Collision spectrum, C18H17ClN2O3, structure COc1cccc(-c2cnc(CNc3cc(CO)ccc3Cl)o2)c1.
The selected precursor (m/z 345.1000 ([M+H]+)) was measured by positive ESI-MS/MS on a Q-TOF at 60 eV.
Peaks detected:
m/z 133.0654 [1000], 130.0659 [783] = C9H8N+, 118.0419 [446], 77.0387 [414] = C6H5+, 164.0267 [312], 103.0550 [311], 107.0496 [310] = C7H7O+, 135.0445 [275].
Ion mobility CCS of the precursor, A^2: 184.2
